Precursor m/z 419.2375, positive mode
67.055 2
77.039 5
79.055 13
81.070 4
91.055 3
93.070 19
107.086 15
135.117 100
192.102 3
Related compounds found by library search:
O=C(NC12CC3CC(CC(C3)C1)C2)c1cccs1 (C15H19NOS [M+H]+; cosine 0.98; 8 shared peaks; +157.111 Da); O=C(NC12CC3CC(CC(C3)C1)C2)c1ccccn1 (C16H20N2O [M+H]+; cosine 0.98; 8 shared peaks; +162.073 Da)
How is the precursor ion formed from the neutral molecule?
[M+H]+
If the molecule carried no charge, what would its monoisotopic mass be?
418.2290
Formulas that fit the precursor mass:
C15H36ClFN6O2S (+2.2 ppm), C23H34N2O3S (+2.9 ppm), C23H31FN2O4 (+8.2 ppm); 89 CHNOPSFCl formulas within 10 ppm
What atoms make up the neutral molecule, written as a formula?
C23H34N2O3S
Fragmentation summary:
135.117 C10H15+, 107.086 C8H11+, 93.070 C7H9+
Present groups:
amide, imide, thioether
Assigned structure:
CSCCC(C(=O)NC12CC3CC(CC(C3)C1)C2)N1C(=O)C2CCCCC2C1=O
MS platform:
Bruker timsTOF Pro 2
Collision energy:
60 eV
Collision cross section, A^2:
203.7
